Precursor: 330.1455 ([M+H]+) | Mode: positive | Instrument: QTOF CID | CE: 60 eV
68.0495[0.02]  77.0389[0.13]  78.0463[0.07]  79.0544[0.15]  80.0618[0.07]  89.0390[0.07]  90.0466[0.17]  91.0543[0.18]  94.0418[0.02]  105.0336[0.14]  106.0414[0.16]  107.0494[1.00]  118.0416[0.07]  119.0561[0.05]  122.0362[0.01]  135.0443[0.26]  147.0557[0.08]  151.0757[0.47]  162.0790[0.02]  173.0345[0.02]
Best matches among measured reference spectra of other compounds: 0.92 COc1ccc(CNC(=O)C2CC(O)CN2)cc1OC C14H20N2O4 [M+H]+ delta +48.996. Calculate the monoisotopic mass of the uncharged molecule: 329.1376. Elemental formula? C17H19N3O4. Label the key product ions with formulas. 151.0757 C9H11O2+, 135.0443 C8H7O2+, 107.0494 C7H7O+. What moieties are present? methoxy; benzene ring. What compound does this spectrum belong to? 3-[(3,4-dimethoxyphenyl)methyl]-5-[(3,5-dimethyl-1,2-oxazol-4-yl)methyl]-1,2,4-oxadiazole. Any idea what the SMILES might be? COc1ccc(Cc2noc(Cc3c(C)noc3C)n2)cc1OC.
